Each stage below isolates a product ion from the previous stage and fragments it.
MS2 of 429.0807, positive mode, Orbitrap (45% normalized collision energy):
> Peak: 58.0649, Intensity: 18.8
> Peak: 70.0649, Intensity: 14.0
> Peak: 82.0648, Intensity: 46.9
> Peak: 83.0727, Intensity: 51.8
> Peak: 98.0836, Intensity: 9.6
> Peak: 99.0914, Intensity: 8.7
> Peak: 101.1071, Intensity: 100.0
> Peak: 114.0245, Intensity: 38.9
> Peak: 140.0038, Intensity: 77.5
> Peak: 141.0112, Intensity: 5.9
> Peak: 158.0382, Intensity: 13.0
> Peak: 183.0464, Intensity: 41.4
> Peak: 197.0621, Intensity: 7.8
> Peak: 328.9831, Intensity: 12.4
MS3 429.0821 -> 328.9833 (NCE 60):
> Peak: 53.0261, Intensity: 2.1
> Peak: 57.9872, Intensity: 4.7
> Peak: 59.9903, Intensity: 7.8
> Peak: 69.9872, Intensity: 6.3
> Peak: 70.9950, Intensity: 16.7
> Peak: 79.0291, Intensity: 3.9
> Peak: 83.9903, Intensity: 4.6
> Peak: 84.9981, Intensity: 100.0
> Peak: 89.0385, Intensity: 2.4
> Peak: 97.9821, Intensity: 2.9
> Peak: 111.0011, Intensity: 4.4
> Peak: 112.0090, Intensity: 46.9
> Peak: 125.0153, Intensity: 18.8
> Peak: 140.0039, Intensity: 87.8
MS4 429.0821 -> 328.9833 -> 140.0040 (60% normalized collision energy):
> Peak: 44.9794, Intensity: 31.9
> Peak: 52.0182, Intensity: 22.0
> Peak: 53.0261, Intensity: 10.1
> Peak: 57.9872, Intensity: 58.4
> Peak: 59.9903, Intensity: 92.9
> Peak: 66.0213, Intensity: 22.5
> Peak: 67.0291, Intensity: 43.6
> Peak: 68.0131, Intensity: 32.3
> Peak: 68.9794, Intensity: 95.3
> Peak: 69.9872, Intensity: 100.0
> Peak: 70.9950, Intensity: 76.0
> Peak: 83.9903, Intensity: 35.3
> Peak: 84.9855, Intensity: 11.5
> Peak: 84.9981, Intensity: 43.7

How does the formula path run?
C17H22ClN4O3S2+ -(C5H12N2)-> C12H10ClN2O3S2+ -(C7H6ClO2S)-> C5H4N2OS+
Adduct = [M+H]+
Formula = C17H21ClN4O3S2
Class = Benzene and substituted derivatives / Benzenesulfonamides
Smiles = Cc1c(Cl)cccc1S(=O)(=O)Nc1nc(CC(=O)N2CCN(C)CC2)cs1
